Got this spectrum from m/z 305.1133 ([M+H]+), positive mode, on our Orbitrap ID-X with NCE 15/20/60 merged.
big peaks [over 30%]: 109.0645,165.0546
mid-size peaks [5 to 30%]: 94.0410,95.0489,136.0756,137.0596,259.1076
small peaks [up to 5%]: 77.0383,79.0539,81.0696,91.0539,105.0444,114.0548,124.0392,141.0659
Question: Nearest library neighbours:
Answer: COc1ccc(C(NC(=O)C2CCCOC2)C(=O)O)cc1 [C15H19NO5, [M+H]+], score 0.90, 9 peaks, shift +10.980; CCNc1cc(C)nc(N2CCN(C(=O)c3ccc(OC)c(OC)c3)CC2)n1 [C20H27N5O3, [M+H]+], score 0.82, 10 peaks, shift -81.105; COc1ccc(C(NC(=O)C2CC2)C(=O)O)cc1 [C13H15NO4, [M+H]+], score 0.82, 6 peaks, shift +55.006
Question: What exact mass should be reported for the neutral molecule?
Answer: 304.1059
Question: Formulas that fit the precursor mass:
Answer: C15H16N2O5 (+0.3 ppm), C18H21ClS (+2.5 ppm), C8H19ClF2N6S (+3.9 ppm), C16H17FN2OS (+4.8 ppm); 25 CHNOPSFCl formulas within 5 ppm
Question: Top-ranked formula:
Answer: C15H16N2O5
Question: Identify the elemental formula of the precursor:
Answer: C15H17N2O5+
Question: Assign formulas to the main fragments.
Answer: 259.1076 C14H15N2O3+, 165.0546 C9H9O3+, 137.0596 C8H9O2+, 109.0645 C7H9O+, 94.0410 C6H6O+
Question: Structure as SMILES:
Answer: Cc1cc(CC(=O)NC(C(=O)O)c2ccc(OC)cc2)no1
